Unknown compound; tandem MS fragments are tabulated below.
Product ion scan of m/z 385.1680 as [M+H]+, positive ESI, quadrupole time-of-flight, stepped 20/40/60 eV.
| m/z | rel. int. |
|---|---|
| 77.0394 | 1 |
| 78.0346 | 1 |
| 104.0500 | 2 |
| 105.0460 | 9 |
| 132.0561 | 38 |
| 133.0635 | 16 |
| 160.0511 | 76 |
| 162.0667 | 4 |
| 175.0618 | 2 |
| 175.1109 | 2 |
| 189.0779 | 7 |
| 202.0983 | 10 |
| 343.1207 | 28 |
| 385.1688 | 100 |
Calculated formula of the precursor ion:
C20H22FN4O3+
What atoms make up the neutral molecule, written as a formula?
C20H21FN4O3
How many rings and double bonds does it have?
12
Does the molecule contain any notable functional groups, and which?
carboxylic acid; amide; benzene ring; pyridine; pyrazole; aryl fluoride
What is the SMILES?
Cc1nc2c(cnn2C(C)C)cc1C(=O)NCC(C(=O)O)c1ccc(F)cc1
